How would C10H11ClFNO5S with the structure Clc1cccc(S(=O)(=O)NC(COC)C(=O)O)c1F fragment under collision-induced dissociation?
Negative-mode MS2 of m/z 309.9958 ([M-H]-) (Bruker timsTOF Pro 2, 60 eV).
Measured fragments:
{77.965, 355 NO2S- | 114.034, 493 | 128.991, 137 C6H3ClF- | 150.011, 230 | 177.997, 1000 | 207.964, 25 C6H4ClFNO2S- | 213.973, 127 C8H5ClNO2S-}
CCS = 228.5
